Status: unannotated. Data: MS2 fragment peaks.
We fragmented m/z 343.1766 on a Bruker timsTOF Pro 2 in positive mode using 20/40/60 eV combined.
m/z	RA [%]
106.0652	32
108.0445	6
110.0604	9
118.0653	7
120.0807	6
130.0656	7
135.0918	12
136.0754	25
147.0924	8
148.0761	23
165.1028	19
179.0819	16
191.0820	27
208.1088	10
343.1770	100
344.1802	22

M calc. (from [M+H]+): 343.1766 - 1.0073 = 342.1693 Da
Candidates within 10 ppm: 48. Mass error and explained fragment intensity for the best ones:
C18H22N4O3 +0.4 ppm, 90%
C11H22N10OS -1.6 ppm, 90%
C13H23ClN8O +2.9 ppm, 90%
C15H23FN4O4 -3.0 ppm, 90%
Result: C18H22N4O3 (+0.4 ppm, RDBE 10). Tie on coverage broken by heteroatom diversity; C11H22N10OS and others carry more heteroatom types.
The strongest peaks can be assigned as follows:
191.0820 C10H11N2O2+, loss of C8H12N2O
165.1028 C9H13N2O+, loss of C9H10N2O2
148.0761 C9H10NO+, loss of C9H13N3O2
136.0754 C8H10NO+, loss of C10H13N3O2
106.0652 C7H8N+, loss of C11H15N3O3
Structural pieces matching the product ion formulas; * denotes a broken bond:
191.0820 *C(=O)NC1CCOC1c1cccnc1
165.1028 *NC1CCOC1c1cccnc1
148.0761 *C1CCOC1c1cccnc1
136.0754 *C(C)c1ccncc1OC
Hit: rac-1-[1-(3-methoxypyridin-4-yl)ethyl]-3-[(2R,3S)-2-(pyridin-3-yl)oxolan-3-yl]urea, C18H22N4O3, COc1cnccc1C(C)NC(=O)NC1CCOC1c1cccnc1
